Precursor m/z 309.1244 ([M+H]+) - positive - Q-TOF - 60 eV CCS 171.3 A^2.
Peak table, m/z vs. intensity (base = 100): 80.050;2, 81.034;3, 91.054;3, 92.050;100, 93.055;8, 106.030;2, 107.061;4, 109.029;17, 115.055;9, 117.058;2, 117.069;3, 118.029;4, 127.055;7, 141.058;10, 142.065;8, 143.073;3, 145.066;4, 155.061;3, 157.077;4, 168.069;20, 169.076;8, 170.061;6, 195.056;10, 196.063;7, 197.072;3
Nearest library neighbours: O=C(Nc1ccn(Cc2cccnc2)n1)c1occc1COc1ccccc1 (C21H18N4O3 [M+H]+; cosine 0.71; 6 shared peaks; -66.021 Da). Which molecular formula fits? C18H16N2O3. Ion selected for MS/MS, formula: C18H17N2O3+. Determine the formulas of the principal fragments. 195.056 C12H7N2O+, 168.069 C11H8N2+, 127.055 C10H7+, 109.029 C6H5O2+, 92.050 C6H6N+. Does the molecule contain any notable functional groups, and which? amide; benzene ring; pyridine; furan. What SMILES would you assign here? c1(COc2ccccc2)ccoc1C(=O)NCc1ccccn1.
